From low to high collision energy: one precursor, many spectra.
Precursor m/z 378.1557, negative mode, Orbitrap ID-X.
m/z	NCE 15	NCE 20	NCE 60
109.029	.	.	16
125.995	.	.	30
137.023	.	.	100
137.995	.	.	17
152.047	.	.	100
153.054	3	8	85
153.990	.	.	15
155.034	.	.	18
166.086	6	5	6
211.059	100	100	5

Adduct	[M-H]-
Formula	C19H25NO7
Smiles	C1(OC(=O)c2cc(OC)c(OC)c(OC)c2)(C(=O)O)CC2CCC(C1)N2C
